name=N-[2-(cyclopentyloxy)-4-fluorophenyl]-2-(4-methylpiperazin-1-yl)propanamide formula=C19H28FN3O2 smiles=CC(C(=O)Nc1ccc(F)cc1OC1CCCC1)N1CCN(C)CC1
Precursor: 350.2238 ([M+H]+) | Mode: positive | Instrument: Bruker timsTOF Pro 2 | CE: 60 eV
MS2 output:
70.0653 <49>
82.0654 <3>
83.0601 <3>
84.0809 <100>
97.0762 <8>
98.0839 <27>
112.0998 <23>
127.1234 <43>
